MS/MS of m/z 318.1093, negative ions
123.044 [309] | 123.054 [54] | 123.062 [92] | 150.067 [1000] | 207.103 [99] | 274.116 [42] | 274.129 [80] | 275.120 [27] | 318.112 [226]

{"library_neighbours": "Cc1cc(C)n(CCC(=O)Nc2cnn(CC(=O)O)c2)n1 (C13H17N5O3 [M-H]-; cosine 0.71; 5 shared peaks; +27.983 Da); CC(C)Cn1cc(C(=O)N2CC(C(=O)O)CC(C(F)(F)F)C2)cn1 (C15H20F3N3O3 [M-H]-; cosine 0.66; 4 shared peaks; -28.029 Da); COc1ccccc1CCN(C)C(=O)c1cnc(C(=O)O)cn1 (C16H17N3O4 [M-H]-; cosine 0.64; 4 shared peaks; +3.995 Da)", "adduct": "[M-H]-", "candidate_formulas": "C15H17N3O5 (-0.8 ppm), C14H22ClNO5 (-6.5 ppm), C17H19FNO2P (+8.9 ppm); 47 CHNOPSFCl formulas within 10 ppm", "formula": "C15H17N3O5", "precursor_ion": "C15H16N3O5-", "rdbe": "9", "smiles": "COc1cccc(OC(C)CNC(=O)c2cc(C(=O)O)n[nH]2)c1", "instrument": "Bruker timsTOF Pro 2", "collision_energy": "20 eV", "ccs": "175.5"}
